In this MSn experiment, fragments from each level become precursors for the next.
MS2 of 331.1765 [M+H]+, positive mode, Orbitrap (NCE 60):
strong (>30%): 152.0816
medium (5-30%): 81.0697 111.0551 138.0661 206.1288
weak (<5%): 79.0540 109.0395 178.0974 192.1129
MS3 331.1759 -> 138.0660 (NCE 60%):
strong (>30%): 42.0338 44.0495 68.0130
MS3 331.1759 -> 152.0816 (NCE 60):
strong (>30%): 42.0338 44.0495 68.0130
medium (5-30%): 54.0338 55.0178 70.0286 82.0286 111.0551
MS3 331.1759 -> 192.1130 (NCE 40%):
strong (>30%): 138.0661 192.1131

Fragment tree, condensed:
C17H23N4O3+ -(C11H15NO2)-> C6H8N3O+
C17H23N4O3+ -(C10H13NO2)-> C7H10N3O+
C17H23N4O3+ -(C7H9NO2)-> C10H14N3O+
Neutral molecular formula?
C17H22N4O3
Write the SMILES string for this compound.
C1CCC(COc2cccc(OC)n2)CN1c1cc(OC)ncn1
